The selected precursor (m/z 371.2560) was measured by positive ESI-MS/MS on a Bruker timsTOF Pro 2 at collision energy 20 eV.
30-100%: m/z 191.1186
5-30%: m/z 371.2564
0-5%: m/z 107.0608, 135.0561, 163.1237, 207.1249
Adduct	[M+H]+
Formula	C20H30N6O
Fragments	191.1186 C11H15N2O+, 135.0561 C7H7N2O+
Smiles	CCc1nc(C2CCN(C(=O)c3cnn(C(C)CC)c3C3CC3)CC2)n[nH]1
